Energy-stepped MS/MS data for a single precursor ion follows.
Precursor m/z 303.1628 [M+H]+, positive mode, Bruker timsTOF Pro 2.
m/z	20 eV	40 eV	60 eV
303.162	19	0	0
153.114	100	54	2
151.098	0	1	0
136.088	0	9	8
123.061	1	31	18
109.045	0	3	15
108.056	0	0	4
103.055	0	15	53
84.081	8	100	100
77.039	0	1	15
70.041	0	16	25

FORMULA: C16H19FN4O
SMILES: O=C(CCc1cccc(F)c1)N1CCCCC1c1nc[nH]n1
